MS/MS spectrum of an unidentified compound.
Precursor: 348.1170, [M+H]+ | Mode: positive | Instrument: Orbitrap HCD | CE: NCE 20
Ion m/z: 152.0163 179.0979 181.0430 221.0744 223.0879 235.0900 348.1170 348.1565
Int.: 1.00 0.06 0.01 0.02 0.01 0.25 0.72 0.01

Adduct [M+H]+ -> M = 348.1170 - 1.0073 = 347.1097 Da
Taking C17H18FN3O2S from the 41 candidates at 5 ppm (-1.9 ppm error, RDBE 10).
Fragment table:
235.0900 C12H15N2OS+, loss of C5H4FNO
179.0979 C10H12FN2+, loss of C7H7NO2S
152.0163 C7H6NOS+, loss of C10H13FN2O
Assign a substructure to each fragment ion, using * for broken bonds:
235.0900 *CC1CCN(C(=O)c2cccnc2SC)C1
152.0163 *C(=O)c1cccnc1SC
Match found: C17H18FN3O2S / c1(SC)ncccc1C(=O)N1CCC(COc2ccc(F)cn2)C1
